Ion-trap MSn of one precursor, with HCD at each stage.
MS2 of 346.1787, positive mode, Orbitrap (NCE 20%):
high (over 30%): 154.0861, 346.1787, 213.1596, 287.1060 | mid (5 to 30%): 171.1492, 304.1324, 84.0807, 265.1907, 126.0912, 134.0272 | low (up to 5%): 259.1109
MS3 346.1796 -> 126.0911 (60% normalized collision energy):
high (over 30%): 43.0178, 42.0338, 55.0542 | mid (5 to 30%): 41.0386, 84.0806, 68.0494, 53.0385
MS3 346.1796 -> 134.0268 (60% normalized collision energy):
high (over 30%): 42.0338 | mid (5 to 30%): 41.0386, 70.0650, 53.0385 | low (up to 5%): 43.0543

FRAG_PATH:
C15H28N3O4S+ -(C8H16N2O3S)-> C7H12NO+
C15H28N3O4S+ -(C11H20N2O2)-> C4H8NO2S+
- Which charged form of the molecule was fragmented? [M+H]+
- Formula: C15H27N3O4S
- Structural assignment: CC(C)N1C(=O)CN(C(=O)CC2(C)CCS(=O)(=O)N2)CC1(C)C
